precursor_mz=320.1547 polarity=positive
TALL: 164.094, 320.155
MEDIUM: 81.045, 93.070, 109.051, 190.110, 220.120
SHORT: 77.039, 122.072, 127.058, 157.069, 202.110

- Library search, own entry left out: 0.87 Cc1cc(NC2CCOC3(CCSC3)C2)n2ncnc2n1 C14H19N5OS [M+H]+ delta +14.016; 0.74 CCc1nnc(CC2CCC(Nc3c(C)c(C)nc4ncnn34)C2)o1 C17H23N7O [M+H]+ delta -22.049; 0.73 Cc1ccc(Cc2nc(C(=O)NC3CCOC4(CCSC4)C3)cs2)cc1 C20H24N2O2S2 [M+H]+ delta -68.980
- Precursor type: [M+H]+
- Possible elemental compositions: C15H21N5OS (+2.3 ppm), C11H21N5O6 (-5.5 ppm), C12H19F2N5O3 (+5.7 ppm); 32 CHNOPSFCl formulas within 10 ppm
- Candidate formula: C15H21N5OS
- Fragmentation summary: 220.120 C10H14N5O+, 190.110 C9H12N5+, 164.094 C7H10N5+
- Elucidated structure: Cc1nc2ncnn2c(NC2CCOC3(CCSC3)C2)c1C
- MS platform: Bruker timsTOF Pro 2
- Which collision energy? 20/40/60 eV combined
- Collision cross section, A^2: 176.6
